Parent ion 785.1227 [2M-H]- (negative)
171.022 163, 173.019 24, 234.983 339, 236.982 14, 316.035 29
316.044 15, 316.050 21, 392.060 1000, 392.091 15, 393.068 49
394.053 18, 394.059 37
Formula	C15H20ClNO7S
Fragments	171.022 C8H8ClO2-
Smiles	COCC1(C(=O)O)CCCN1S(=O)(=O)c1cc(Cl)c(OC)cc1OC
Name	1-(5-chloro-2,4-dimethoxybenzenesulfonyl)-2-(methoxymethyl)pyrrolidine-2-carboxylic acid
Instrument	Bruker timsTOF Pro 2
Collision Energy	20/40/60 eV combined
Ccs	250.4
